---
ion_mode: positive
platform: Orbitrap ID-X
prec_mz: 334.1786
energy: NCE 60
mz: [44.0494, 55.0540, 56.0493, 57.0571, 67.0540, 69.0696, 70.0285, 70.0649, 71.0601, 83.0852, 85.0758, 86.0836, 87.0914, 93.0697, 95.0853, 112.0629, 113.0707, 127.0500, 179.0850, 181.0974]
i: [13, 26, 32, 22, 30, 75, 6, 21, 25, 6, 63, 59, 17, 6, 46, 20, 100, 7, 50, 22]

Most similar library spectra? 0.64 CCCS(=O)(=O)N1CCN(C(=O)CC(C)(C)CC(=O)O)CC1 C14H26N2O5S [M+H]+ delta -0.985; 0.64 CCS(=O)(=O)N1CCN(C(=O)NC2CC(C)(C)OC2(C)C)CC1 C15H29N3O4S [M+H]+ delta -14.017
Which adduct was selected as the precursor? [M+H]+
Molecular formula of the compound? C14H27N3O4S
Write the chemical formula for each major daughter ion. 179.0850 C6H15N2O2S+; 113.0707 C5H9N2O+; 95.0853 C7H11+; 86.0836 C4H10N2+; 85.0758 C4H9N2+; 69.0696 C5H9+; 67.0540 C5H7+; 56.0493 C3H6N+
Proposed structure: CCS(=O)(=O)N1CCN(C(=O)NC2CCOC(C)(C)C2)CC1
